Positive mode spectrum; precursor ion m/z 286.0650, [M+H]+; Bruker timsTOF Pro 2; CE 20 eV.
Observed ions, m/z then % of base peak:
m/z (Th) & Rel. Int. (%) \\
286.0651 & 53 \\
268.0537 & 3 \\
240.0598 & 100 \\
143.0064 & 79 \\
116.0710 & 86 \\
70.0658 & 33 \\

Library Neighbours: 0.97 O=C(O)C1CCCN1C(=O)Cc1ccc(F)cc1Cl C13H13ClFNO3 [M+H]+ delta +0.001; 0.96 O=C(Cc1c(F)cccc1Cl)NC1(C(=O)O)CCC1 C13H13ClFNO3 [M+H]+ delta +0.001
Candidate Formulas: C11H12FN3O3S (-2.2 ppm), C13H13ClFNO3 (+3.2 ppm), C12H13FNO4P (+3.9 ppm), C6H16ClN7S2 (-7.0 ppm), C14H8FN3O3 (+9.7 ppm); 41 CHNOPSFCl formulas within 10 ppm
Formula: C13H13ClFNO3
Fragments: 240.0598 C12H12ClFNO+, 143.0064 C7H5ClF+, 116.0710 C5H10NO2+, 70.0658 C4H8N+
Neutral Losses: CH2O2 (formic acid (or H2O + CO)) to 240.0598
Smiles: O=C(O)C1CCCN1C(=O)Cc1c(F)cccc1Cl
